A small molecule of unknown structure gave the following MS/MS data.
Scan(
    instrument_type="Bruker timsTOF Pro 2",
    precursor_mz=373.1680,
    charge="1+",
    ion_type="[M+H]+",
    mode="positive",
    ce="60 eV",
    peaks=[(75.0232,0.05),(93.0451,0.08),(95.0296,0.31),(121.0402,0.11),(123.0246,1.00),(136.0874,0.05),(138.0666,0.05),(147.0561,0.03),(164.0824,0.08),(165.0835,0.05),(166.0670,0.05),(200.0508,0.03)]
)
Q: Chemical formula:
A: C19H21FN4O3
Q: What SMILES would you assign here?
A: CC(C)C(=O)Nc1cc(C(=O)NCCNC(=O)c2ccccc2F)ccn1
